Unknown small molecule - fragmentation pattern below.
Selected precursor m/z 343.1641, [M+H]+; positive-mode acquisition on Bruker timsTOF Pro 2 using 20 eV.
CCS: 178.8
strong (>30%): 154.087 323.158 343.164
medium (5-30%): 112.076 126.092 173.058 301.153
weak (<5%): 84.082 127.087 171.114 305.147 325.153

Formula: C17H21F3N2O2
Smiles: CC(=O)N1CCCC(C(=O)NCc2ccc(C(F)(F)F)cc2C)C1
